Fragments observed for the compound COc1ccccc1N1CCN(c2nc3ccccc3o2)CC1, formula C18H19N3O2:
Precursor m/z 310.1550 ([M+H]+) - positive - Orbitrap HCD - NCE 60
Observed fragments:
Product m/z	Abundance
187.086	0.07
161.071	0.91
150.091	0.25
148.075	0.13
146.060	0.16
134.060	0.40
133.052	0.13
121.052	0.39
120.044	1.00
119.073	0.09
118.065	0.31
117.057	0.08
94.065	0.08
93.033	0.07
91.054	0.18
65.038	0.06
